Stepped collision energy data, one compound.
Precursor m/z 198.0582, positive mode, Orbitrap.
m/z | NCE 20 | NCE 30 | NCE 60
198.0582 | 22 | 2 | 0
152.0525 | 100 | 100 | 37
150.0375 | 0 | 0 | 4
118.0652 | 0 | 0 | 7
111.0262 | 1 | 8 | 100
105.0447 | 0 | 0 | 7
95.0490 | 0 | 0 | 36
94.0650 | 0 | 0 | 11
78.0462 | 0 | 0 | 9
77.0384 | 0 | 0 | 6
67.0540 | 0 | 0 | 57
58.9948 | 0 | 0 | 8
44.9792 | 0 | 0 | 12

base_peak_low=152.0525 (C8H10NS+); base_peak_high=111.0262 (C6H7S+)
1. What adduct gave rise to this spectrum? [M+H]+
2. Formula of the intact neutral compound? C9H11NO2S
3. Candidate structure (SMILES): Cc1nc2c(s1)CCCC2C(=O)O
